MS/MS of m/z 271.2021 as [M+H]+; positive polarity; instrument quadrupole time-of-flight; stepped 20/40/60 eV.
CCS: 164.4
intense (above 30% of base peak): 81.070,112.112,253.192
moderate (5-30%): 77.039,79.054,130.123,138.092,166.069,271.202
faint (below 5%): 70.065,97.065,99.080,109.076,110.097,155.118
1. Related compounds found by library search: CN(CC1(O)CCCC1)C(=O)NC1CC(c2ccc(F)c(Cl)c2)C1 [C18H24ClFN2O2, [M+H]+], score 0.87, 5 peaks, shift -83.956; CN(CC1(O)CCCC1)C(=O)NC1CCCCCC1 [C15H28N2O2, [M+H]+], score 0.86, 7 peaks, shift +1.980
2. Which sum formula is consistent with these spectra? C14H26N2O3
3. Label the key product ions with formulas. 253.192 C14H25N2O2+, 112.112 C7H14N+, 81.070 C6H9+
4. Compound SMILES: CN(CC1(O)CCCC1)C(=O)NC1CCCOCC1
